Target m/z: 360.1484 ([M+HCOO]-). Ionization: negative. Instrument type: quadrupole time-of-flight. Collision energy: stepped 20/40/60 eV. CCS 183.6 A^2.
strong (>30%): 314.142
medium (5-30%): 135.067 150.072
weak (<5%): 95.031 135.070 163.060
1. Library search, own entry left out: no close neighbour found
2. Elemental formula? C16H18FN5O
3. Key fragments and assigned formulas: 314.142 C16H17FN5O-; 150.072 C9H9FN-; 135.067 C6H7N4-
4. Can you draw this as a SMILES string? O=C(NCc1nnc2n1CCC2)NC1(c2cccc(F)c2)CC1
5. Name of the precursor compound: 3-[1-(3-fluorophenyl)cyclopropyl]-1-({5H,6H,7H-pyrrolo[2,1-c][1,2,4]triazol-3-yl}methyl)urea
